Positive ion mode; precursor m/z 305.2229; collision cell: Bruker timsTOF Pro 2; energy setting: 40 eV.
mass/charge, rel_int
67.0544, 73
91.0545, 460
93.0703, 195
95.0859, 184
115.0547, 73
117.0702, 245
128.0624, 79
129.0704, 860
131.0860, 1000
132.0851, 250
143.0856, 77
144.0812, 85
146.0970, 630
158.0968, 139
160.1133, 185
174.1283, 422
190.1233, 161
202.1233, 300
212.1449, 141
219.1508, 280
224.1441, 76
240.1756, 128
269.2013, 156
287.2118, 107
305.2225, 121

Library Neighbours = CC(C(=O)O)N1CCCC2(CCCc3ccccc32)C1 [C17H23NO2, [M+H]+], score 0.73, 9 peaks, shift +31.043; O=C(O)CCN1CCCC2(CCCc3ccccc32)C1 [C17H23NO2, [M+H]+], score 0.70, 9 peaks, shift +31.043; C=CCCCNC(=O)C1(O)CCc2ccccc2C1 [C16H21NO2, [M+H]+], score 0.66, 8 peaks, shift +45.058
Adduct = [M+H]+
Formula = C18H28N2O2
Fragments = 146.0970 C10H12N+, 131.0860 C10H11+, 129.0704 C10H9+
Groups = alcohol; primary amine; tertiary amine; benzene ring; pyrrolidine
Name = 1-{3-[(3R,4R)-3-(aminomethyl)-4-phenylpyrrolidin-1-yl]-2-hydroxypropyl}cyclobutan-1-ol
Smiles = NCC1CN(CC(O)CC2(O)CCC2)CC1c1ccccc1
